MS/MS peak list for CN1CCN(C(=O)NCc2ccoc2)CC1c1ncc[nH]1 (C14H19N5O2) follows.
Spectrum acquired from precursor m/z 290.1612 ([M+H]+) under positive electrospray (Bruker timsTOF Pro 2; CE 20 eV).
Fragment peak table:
69.0453/7 "C3H5N2+"
97.0766/2 "C5H9N2+"
99.0920/55 "C5H11N2+"
141.0900/20
167.1293/100 "C8H15N4+"
177.1028/3 "C10H13N2O+"
179.1182/7
193.1089/3 "C9H13N4O+"
222.1238/77 "C11H16N3O2+"
290.1613/19 "C14H20N5O2+"
CCS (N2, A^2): 165.7
